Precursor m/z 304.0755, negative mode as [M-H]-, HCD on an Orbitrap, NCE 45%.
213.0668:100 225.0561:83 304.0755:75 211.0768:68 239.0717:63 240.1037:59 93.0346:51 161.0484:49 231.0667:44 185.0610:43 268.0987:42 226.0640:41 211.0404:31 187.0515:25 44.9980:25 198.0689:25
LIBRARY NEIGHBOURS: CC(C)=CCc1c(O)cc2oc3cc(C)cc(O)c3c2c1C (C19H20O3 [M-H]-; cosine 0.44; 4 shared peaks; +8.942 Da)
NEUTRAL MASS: 305.0819
CANDIDATE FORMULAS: C14H15N3O3S (-2.1 ppm), C16H16ClNO3 (+3.0 ppm), C15H16NO4P (+3.5 ppm), C9H18F2NO6P (-3.9 ppm); 25 CHNOPSFCl formulas within 5 ppm
FORMULA: C16H16ClNO3
CLASS: Organoheterocyclic compounds > Benzazepines
SMILES: Oc1ccc(C2CNCCc3c2cc(O)c(O)c3Cl)cc1
NAME: fenoldopam
